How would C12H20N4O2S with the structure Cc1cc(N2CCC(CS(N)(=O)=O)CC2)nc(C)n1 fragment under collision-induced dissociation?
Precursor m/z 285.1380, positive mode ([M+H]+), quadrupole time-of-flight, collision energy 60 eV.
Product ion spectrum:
mz=80.050 int=108 (C5H6N+)
mz=94.066 int=93 (C6H8N+)
mz=107.061 int=156 (C6H7N2+)
mz=108.069 int=604 (C6H8N2+)
mz=123.089 int=132
mz=135.093 int=204 (C8H11N2+)
mz=136.088 int=999 (C7H10N3+)
mz=148.088 int=212 (C8H10N3+)
mz=150.103 int=318 (C8H12N3+)
mz=162.103 int=276 (C9H12N3+)
mz=176.119 int=255 (C10H14N3+)
mz=204.150 int=221 (C12H18N3+)
Ion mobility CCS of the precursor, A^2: 168.8
